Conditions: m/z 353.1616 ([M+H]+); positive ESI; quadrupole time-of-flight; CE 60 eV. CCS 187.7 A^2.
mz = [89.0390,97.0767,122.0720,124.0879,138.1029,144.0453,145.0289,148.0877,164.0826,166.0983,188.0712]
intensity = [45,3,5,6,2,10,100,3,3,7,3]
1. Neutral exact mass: 352.1535
2. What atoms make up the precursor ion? C19H21N4O3+
3. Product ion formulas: 145.0289 C9H5O2+, 144.0453 C9H6NO+, 89.0390 C7H5+
4. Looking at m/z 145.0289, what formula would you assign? C9H5O2+
5. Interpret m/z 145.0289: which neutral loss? C10H16N4O
6. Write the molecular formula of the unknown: C19H20N4O3
7. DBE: 12
8. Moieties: amide, benzene ring, morpholine, furan, pyrimidine
9. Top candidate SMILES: CN(C)c1nccc(C2CN(C(=O)c3cc4ccccc4o3)CCO2)n1
